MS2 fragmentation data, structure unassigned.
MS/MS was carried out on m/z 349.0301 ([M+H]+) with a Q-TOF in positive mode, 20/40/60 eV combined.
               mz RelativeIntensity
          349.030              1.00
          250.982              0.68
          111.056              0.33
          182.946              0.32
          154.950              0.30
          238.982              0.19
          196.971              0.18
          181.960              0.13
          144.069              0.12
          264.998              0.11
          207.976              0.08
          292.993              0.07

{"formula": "C14H13BrN4O2", "name": "2-(4-bromophenyl)-5-[3-(3-methyl-1,2,4-oxadiazol-5-yl)propyl]-1,3,4-oxadiazole", "smiles": "Cc1noc(CCCc2nnc(-c3ccc(Br)cc3)o2)n1"}
